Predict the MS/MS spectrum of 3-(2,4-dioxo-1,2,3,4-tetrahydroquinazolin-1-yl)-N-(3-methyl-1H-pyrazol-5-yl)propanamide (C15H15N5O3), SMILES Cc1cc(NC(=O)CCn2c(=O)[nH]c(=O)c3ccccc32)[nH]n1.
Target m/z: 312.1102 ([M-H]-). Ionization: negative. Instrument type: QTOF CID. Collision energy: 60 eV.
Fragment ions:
BIG PEAKS (> 30 %) | 161.0353 [C8H5N2O2-]
MID-SIZE PEAKS (5–30 %) | 96.0562 [C4H6N3-]; 145.0413 [C8H5N2O-]
